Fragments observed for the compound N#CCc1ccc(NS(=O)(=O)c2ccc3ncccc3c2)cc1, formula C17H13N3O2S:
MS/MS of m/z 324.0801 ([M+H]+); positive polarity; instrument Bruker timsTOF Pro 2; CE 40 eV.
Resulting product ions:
129.0581 100 C9H7N+
132.0688 9 C8H8N2+
128.0501 6 C9H6N+
102.0470 2
